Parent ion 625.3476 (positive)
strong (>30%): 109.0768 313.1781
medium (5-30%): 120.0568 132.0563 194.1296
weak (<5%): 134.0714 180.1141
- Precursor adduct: [2M+H]+
- State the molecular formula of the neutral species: C16H20N6O
- Which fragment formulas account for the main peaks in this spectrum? 313.1781 C16H21N6O+; 194.1296 C10H16N3O+; 134.0714 C7H8N3+; 132.0563 C7H6N3+; 120.0568 C6H6N3+; 109.0768 C6H9N2+
- SMILES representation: Cc1n[nH]c(C)c1C1COCCN1Cc1cnc2cnccn12
- Which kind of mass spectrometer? Bruker timsTOF Pro 2
- Collision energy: 60 eV
- Collision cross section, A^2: 239.1
